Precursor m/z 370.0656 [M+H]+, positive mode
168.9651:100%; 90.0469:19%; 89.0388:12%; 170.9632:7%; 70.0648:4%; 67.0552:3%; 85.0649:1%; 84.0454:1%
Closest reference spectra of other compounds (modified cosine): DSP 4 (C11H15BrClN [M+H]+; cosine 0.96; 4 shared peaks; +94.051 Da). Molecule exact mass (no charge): 369.0576. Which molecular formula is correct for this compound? C16H20BrNO4. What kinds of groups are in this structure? carboxylic acid; amide; benzene ring; aryl bromide. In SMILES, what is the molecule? O=C(O)CCN(C(=O)Cc1ccccc1Br)C1CCOCC1. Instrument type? Bruker timsTOF Pro 2. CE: 60 eV. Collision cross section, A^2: 172.8.
